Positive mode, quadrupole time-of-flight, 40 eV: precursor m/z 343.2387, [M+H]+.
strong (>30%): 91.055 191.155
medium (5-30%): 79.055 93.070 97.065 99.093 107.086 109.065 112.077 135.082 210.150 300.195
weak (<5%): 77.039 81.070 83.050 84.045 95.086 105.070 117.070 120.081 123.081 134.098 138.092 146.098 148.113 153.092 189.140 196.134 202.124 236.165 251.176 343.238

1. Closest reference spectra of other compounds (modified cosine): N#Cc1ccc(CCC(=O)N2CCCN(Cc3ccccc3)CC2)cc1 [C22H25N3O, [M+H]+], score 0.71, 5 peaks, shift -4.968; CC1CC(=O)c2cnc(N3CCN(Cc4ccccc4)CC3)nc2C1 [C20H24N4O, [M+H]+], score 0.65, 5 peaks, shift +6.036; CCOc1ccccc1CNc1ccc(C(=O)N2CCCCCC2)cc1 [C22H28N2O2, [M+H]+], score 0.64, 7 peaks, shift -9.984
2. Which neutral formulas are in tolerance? C21H30N2O2 (+2.0 ppm), C20H35ClO2 (-3.3 ppm), C14H27FN8O (+6.5 ppm), C10H30N8O5 (-7.3 ppm), C18H31F5 (-9.3 ppm); 22 CHNOPSFCl formulas within 10 ppm
3. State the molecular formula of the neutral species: C21H30N2O2
4. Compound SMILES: O=C(C1CC1C1CCOCC1)N1CCCN(Cc2ccccc2)CC1
5. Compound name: rac-1-benzyl-4-[(1R,2S)-2-(oxan-4-yl)cyclopropanecarbonyl]-1,4-diazepane
